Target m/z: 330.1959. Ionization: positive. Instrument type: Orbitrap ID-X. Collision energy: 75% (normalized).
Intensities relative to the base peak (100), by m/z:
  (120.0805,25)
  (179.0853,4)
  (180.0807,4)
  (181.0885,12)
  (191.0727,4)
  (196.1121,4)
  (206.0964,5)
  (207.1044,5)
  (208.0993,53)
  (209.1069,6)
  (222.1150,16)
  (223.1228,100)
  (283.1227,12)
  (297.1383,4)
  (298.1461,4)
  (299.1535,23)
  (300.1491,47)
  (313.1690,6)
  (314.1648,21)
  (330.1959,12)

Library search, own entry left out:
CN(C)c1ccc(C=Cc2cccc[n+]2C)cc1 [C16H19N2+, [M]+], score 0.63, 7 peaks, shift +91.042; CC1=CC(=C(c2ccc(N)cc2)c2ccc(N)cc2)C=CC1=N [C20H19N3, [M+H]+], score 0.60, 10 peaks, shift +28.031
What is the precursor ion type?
[M+H]+
What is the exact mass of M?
329.1892
Possible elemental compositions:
C12H21F2N9 (-0.5 ppm), C14H24F5N3 (-1.3 ppm), C22H23N3 (-1.7 ppm), C9H28ClN9S (+2.8 ppm), C16H28ClN3O2 (+4.9 ppm); 11 CHNOPSFCl formulas within 5 ppm
What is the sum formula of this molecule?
C22H23N3
Can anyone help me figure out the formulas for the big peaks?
300.1491 C20H18N3+, 223.1228 C15H15N2+, 208.0993 C14H12N2+
What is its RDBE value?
13
Which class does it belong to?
Benzenoids > Benzene and substituted derivatives
Identity:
new fuchsin free base
Translate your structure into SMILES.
CC1=CC(=C(c2ccc(N)c(C)c2)c2ccc(N)c(C)c2)C=CC1=N
